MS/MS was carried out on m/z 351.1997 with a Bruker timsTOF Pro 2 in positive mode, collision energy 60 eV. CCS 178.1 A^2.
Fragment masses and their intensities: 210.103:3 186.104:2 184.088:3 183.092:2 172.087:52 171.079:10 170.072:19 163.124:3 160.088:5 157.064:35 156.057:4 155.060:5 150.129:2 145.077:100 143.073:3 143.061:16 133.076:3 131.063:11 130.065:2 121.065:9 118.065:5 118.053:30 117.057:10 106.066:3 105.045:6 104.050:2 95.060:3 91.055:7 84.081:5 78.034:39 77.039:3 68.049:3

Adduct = [M+H]+
Fragments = 172.087 C10H10N3+; 145.077 C9H9N2+; 78.034 C5H4N+
Formula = C18H24F2N4O
Groups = tertiary amine, pyridine, pyrazole
Smiles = CC1(C)Cc2c(cnn2-c2ccccn2)CN(CCOCC(F)F)C1
